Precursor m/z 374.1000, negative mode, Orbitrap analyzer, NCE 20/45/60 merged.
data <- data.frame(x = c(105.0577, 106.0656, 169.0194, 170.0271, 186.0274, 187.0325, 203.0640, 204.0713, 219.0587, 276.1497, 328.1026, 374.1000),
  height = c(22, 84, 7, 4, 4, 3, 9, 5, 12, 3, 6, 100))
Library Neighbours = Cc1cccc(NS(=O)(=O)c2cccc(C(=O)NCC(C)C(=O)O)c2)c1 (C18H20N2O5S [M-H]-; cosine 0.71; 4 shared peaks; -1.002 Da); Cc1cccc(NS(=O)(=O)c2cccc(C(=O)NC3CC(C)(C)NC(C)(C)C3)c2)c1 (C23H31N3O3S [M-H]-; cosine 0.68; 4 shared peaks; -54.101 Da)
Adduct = [M-H]-
Neutral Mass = 375.1075
Candidate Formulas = C23H15F2NO2 (+0.5 ppm), C18H21N3O2S2 (-0.6 ppm), C9H23FN7O2PS2 (-0.9 ppm); 55 CHNOPSFCl formulas within 5 ppm
Formula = C18H21N3O2S2
Fragments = 203.0640 C11H11N2S-, 106.0656 C7H8N-, 105.0577 C7H7N-
Name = 4-(3,4-DIMETHYL-1H-PYRAZOL-5-YL)-2,5-DIMETHYL-N-(3-METHYLPHENYL)THIOPHENE-3-SULFONAMIDE
Smiles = Cc1cccc(NS(=O)(=O)c2c(C)sc(C)c2-c2n[nH]c(C)c2C)c1
